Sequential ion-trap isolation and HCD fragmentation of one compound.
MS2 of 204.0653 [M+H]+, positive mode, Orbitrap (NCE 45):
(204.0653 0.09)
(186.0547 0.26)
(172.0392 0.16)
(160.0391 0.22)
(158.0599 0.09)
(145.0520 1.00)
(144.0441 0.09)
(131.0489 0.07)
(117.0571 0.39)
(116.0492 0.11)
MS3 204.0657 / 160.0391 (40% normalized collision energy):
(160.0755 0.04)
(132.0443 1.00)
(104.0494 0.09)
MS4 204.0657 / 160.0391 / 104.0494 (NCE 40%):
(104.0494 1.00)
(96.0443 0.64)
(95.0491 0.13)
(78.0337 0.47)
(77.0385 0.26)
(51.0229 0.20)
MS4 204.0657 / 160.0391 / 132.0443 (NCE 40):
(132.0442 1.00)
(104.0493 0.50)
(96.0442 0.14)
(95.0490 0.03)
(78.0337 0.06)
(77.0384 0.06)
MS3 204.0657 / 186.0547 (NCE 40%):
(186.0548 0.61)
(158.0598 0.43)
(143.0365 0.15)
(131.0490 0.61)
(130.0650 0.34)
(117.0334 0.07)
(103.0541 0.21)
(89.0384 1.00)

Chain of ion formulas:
C11H10NO3+, minus C2H4O gives C9H6NO2+, minus C2O2 gives C7H6N+
C11H10NO3+, minus C2H4O gives C9H6NO2+, minus CO gives C8H6NO+
C11H10NO3+, minus H2O gives C11H8NO2+
Question: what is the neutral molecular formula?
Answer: C11H9NO3
Question: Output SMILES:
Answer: c12ccccc1c(=O)n(C)cc2C(=O)O
